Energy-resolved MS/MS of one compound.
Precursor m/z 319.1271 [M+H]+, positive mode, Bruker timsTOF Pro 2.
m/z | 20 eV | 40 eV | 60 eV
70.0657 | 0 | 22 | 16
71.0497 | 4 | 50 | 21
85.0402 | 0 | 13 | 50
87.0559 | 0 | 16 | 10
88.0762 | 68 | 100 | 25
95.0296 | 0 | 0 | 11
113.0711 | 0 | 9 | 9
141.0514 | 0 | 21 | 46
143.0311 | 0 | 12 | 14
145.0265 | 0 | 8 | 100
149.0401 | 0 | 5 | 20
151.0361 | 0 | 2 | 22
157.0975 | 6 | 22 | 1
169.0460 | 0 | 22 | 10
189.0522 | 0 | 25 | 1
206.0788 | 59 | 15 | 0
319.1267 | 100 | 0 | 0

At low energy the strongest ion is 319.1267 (C14H18F3N2O3+), but at high energy 145.0265 (C7H4F3+) outgrows it.
Question: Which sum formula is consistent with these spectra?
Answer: C14H17F3N2O3
Question: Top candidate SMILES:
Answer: O=C(NCCOc1ccc(C(F)(F)F)cc1)NC1CCOC1
Question: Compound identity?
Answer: 3-(oxolan-3-yl)-1-{2-[4-(trifluoromethyl)phenoxy]ethyl}urea
